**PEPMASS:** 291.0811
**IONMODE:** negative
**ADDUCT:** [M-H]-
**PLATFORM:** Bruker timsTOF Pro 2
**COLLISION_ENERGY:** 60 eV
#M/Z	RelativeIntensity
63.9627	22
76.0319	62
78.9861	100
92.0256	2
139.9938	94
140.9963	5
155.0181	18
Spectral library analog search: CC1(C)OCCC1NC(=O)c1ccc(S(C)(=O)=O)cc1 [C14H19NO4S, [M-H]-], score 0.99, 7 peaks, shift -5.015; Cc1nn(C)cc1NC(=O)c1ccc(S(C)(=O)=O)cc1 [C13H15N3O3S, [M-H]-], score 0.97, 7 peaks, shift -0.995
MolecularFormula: C14H16N2O3S
Putative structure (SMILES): Cn1cccc1CNC(=O)c1ccc(S(C)(=O)=O)cc1
Known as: 4-methanesulfonyl-N-[(1-methyl-1H-pyrrol-2-yl)methyl]benzamide
